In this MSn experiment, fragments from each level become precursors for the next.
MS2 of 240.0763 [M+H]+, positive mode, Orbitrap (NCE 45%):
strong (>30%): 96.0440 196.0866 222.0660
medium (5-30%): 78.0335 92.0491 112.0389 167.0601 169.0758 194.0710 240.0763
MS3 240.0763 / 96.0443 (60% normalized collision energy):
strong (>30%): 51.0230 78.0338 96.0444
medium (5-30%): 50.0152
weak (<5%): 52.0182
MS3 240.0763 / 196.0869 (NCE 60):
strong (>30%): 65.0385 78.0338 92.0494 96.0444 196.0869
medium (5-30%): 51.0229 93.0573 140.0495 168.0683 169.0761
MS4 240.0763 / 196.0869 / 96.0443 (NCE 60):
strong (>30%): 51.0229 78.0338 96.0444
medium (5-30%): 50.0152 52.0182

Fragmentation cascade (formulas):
C13H10N3O2+, minus C8H4N2O gives C5H6NO+
C13H10N3O2+, minus CO2 gives C12H10N3+
1. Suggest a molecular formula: C13H9N3O2
2. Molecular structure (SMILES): c1ccnc(-n2cnc3ccccc32)c1C(=O)O
3. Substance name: 2-(1H-benzimidazol-1-yl)nicotinic acid
